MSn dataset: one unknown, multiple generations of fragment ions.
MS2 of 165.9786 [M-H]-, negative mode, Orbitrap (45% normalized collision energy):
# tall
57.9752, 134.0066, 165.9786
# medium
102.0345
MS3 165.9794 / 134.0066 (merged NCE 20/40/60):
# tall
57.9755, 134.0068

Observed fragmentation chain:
C7H4NS2-, minus S gives C7H4NS-
- Predicted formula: C7H5NS2
- Can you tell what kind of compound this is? Benzothiazoles
- In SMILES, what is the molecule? Sc1nc2ccccc2s1
- Exam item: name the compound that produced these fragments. 2-mercaptobenzothiazole
